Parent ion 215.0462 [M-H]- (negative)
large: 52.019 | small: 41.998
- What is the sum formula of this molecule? C11H8N2O3
- Which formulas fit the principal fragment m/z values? 41.998 CNO-
- Can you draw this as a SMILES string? O=C(O)c1ccc(=O)n(-c2ccccc2)n1
- MS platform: Orbitrap ID-X
- Which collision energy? 60% (normalized)
